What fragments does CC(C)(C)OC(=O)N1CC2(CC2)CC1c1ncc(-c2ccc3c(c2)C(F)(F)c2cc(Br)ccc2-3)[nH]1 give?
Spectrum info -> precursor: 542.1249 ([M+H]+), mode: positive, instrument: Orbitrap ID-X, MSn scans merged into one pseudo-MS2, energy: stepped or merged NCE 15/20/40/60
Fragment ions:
542.124 98 C27H27BrF2N3O2+
486.061 870
442.072 370 C22H19BrF2N3+
425.046 162 C22H16BrF2N2+
410.023 29 C21H13BrF2N2+
397.015 27 C20H12BrF2N2+
358.999 22 C17H10BrF2N2+
346.999 999 C16H10BrF2N2+
326.993 223 C16H9BrFN2+
324.997 22
299.982 92
241.070 27
96.081 412 C6H10N+
94.065 65 C6H8N+
68.049 35 C4H6N+
54.008 22
